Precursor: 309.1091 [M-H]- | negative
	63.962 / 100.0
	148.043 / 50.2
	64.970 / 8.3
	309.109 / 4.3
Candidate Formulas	C12H20F2N2O3S (+0.3 ppm), C23H15F (+1.9 ppm), C15H16F6 (+2.4 ppm); 21 CHNOPSFCl formulas within 5 ppm
Formula	C12H20F2N2O3S
Precursor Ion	C12H19F2N2O3S-
Fragments	148.043 C5H10NO2S-, 64.970 HO2S-, 63.962 O2S-
Smiles	O=C(NC1CCC(F)(F)CC1)N1CCCS(=O)(=O)CC1
Instrument	Orbitrap ID-X, MSn scans merged into one pseudo-MS2
Collision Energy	NCE 20/30/40/60 merged
